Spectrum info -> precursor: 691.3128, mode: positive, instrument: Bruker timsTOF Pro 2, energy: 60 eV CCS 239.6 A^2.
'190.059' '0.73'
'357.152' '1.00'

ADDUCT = [2M+Na]+
FORMULA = C14H21F3N4O2
SMILES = COCCn1ccc(NC(=O)N2CCC(C(F)(F)F)C2(C)C)n1
